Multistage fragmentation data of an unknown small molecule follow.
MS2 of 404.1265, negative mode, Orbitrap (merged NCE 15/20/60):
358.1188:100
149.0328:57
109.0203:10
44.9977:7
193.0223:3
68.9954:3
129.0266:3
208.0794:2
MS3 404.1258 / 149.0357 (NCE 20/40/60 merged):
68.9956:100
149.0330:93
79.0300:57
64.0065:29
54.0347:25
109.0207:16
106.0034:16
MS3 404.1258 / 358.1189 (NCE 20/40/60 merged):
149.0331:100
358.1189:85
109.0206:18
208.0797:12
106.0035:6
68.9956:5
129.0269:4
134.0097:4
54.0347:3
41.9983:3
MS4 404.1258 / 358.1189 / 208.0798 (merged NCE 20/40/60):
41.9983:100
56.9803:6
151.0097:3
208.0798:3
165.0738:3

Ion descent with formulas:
C17H21F3N3O3S-, minus CH2O2 gives C16H19F3N3OS-, minus C5H5F3N2 gives C11H14NOS-
ADDUCT: [M+HCOO]-
FORMULA: C16H20F3N3OS
NAME: Penthiopyrad
SMILES: CC(C)CC(C)c1sccc1NC(=O)c1cn(C)nc1C(F)(F)F
